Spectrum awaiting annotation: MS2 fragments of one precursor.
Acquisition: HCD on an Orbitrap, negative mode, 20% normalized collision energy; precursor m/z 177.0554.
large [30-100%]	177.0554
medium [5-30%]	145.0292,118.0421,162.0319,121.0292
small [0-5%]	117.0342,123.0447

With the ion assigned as [M-H]-, the free molecule has mass 177.0554 + 1.0073 = 178.0627.
3 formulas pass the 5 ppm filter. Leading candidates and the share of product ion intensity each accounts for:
C8H12F2S -0.6 ppm, 14%
C10H10O3 -1.8 ppm, 100%
C5H11ClN4O +3.0 ppm, 0%
Result: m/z 145.0292 explained (C9H5O2-, C10H10O3); not explained (C8H12F2S).
C10H10O3 (-1.8 ppm, RDBE 6) gives the best fit to the product ions.
Peak-by-peak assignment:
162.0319 C9H6O3-, loss of a methyl radical (CH3)
145.0292 C9H5O2-, loss of methanol (CH4O)
118.0421 C8H6O-, loss of C2H3O2
117.0342 C8H5O-, loss of C2H4O2
The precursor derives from Methyl 4-hydroxycinnamate (C10H10O3), SMILES COC(=O)C=Cc1ccc(O)cc1.
